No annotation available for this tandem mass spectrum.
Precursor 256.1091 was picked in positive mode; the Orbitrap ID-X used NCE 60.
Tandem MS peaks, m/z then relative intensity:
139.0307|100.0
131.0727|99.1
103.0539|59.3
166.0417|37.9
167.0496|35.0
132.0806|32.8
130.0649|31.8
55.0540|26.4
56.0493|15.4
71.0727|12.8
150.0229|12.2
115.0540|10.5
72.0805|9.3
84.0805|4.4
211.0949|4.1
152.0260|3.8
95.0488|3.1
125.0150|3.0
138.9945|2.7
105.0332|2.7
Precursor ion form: [M+H]+
Which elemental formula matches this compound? C13H18ClNO2
Present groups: alcohol; secondary amine; benzene ring; morpholine; aryl chloride
Report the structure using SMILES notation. CC1NC(C)(C)COC1(O)c1cccc(Cl)c1
Assigned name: Radafaxine
